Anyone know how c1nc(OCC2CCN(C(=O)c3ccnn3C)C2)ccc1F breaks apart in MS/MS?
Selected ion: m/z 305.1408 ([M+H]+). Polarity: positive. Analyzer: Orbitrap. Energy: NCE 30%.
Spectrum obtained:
m/z	I(rel) %
109.0395	100
192.1130	40
110.0599	19
223.0877	19
67.0541	6
138.0660	5
305.1407	4
114.0349	4
179.0978	3
